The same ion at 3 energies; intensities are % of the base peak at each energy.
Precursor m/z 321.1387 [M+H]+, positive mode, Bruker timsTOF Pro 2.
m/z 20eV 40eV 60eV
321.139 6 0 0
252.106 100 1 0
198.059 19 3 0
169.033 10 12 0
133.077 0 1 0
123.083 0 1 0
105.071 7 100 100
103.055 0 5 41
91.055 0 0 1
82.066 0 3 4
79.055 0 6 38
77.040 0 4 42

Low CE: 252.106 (C13H18NO2S+) most intense. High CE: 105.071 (C8H9+) most intense.
{"fragments": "252.106 C13H18NO2S+; 198.059 C9H12NO2S+; 169.033 C8H9O2S+; 105.071 C8H9+; 103.055 C8H7+; 77.040 C6H5+", "formula": "C15H20N4O2S", "name": "1-(2,5-dimethylbenzenesulfonyl)-3-(1H-1,2,3-triazol-1-yl)piperidine", "smiles": "Cc1ccc(C)c(S(=O)(=O)N2CCCC(n3ccnn3)C2)c1"}
